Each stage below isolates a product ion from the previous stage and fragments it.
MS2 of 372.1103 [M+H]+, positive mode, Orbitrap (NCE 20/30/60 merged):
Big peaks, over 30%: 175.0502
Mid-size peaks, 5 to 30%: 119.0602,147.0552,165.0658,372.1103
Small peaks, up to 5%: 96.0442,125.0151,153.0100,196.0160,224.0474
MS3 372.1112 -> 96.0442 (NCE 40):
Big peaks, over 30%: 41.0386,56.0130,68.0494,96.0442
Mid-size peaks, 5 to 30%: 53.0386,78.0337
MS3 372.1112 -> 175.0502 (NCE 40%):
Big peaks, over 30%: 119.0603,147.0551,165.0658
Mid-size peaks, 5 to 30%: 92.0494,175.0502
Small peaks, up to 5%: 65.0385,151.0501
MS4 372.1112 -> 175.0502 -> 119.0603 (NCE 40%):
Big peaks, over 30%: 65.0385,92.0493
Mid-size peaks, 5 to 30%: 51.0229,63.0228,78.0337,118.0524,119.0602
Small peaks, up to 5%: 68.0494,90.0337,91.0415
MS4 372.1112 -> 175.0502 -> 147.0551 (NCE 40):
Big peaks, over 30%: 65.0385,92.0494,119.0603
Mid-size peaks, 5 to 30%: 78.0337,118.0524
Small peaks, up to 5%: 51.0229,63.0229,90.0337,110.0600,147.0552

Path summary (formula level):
C19H19ClN3O3+ -(C14H13ClN2O2)-> C5H6NO+
C19H19ClN3O3+ -(C10H12ClNO)-> C9H7N2O2+ -(C2O2)-> C7H7N2+
C19H19ClN3O3+ -(C10H12ClNO)-> C9H7N2O2+ -(CO)-> C8H7N2O+
1. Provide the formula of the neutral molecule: C19H18ClN3O3
2. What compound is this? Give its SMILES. Cn1c(=O)[nH]c2cc(C(=O)N3CCC(Oc4ccccc4Cl)C3)ccc21
